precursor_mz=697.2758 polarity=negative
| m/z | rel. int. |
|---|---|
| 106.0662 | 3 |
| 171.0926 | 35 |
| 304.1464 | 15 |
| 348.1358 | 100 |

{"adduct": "[2M-H]-", "formula": "C20H19N3O3", "smiles": "Cc1cccc(-n2ncc(C(=O)Nc3cccc(C(=O)O)c3C)c2C)c1", "instrument": "Bruker timsTOF Pro 2", "collision_energy": "20/40/60 eV combined", "ccs": "261.2"}
